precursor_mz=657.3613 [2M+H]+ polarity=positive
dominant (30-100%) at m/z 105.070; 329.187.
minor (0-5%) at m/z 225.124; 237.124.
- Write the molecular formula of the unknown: C19H24N2O3
- Precursor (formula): C38H49N4O6+
- What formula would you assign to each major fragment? 329.187 C19H25N2O3+; 225.124 C11H17N2O3+; 105.070 C8H9+
- Predicted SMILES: Cc1ccc(CN2CC(C(=O)N3CC(O)(C4CC4)C3)CC2=O)cc1
- MS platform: Bruker timsTOF Pro 2
- Energy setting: 20/40/60 eV combined
- Collision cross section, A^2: 259.7
